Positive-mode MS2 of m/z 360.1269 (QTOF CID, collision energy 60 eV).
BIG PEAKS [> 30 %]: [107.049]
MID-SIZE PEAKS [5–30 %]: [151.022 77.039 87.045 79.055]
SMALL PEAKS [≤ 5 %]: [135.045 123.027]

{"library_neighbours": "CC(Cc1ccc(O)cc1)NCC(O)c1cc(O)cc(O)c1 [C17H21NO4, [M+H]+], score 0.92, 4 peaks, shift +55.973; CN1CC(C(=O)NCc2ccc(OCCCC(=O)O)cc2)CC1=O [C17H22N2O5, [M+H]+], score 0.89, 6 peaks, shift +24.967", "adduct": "[M+H]+", "formula": "C19H21NO4S", "diagnostic_ions": "107.049 = hydroxybenzyl, 77.039 = phenyl", "smiles": "OC(=O)CCCOc1ccc(CNC(=O)c2cc3c(s2)CCC3)cc1"}
